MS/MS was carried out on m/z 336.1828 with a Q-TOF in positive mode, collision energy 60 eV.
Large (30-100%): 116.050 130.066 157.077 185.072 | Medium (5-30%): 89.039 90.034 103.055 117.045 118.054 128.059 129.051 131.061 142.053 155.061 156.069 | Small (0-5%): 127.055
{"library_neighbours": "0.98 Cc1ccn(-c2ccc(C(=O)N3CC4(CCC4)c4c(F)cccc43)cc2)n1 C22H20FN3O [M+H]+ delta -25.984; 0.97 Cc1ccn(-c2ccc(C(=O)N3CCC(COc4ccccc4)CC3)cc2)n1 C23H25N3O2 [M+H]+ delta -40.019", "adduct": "[M+H]+", "neutral_mass": "335.1746", "candidate_formulas": "C16H30FNOS2 (+0.7 ppm), C19H21N5O (+2.7 ppm), C14H21F4N5 (+6.6 ppm), C17H31Cl2NO (-8.2 ppm); 26 CHNOPSFCl formulas within 10 ppm", "formula": "C19H21N5O", "fragments": "185.072 C11H9N2O+, 157.077 C10H9N2+, 156.069 C10H8N2+, 130.066 C9H8N+, 116.050 C8H6N+", "groups": "amide, benzene ring, pyrrolidine, pyrazole", "smiles": "c1cnn(-c2ccc(C(=O)N3CCCC3Cn3cccn3)cc2)c1C"}
